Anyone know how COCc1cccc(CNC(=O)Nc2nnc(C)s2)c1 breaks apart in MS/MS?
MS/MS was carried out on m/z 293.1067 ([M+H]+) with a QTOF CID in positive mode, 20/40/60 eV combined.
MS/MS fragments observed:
strong (>30%): 116.0283 [C3H6N3S+] 261.0813 [C12H13N4OS+]
medium (5-30%): 75.0019 99.0019 [C3H3N2S+] 105.0706 [C8H9+] 135.0811 [C9H11O+] 146.0609 [C9H8NO+] 218.0751
weak (<5%): 77.0394 [C6H5+] 79.0549 [C6H7+] 91.0548 [C7H7+] 103.0551 [C8H7+] 118.0658 [C8H8N+] 293.1064 [C13H17N4O2S+]
Collision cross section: 158.9
